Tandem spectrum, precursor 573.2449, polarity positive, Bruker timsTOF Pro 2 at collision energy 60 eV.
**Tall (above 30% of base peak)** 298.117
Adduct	[2M+Na]+
Formula	C14H17N3O3
Smiles	COc1ccc(CC(=O)Nc2ccn(C)n2)c(OC)c1
